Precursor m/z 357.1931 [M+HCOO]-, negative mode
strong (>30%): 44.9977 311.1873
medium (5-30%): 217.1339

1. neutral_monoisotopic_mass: 312.1950
2. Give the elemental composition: C18H24N4O
3. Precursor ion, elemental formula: C19H25N4O3-
4. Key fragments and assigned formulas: 311.1873 C18H23N4O-; 217.1339 C13H17N2O-
5. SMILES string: Cc1[nH]ncc1CNC(=O)NC1CCC(c2ccccc2)CC1
6. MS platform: Orbitrap ID-X
7. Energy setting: 20% (normalized)
